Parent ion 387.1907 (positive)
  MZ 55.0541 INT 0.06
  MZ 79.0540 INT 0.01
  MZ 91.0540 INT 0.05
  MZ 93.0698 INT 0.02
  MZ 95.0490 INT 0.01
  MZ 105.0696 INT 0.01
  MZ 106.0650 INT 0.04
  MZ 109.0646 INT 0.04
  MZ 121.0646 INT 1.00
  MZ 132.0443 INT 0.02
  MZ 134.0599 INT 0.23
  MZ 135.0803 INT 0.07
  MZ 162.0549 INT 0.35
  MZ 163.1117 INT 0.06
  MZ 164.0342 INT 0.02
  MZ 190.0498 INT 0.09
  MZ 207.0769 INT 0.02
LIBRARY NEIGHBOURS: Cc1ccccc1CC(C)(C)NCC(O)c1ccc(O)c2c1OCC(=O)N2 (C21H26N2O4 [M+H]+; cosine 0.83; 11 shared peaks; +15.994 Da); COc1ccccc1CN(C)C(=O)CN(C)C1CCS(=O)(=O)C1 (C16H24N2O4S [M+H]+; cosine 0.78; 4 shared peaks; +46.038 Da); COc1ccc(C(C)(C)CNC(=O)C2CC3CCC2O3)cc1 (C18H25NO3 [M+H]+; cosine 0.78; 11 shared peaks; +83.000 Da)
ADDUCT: [M+H]+
FORMULA: C21H26N2O5
DIAGNOSTIC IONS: 121.0646 = methoxybenzyl, 91.0540 = benzyl/tropylium
RDBE: 10
CLASS: Benzoxazines / Benzoxazinones
SMILES: COc1ccc(CC(C)(C)NCC(O)c2cc(O)cc3c2OCC(=O)N3)cc1
NAME: Olodaterol
INSTRUMENT: Orbitrap ID-X
COLLISION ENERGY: NCE 60
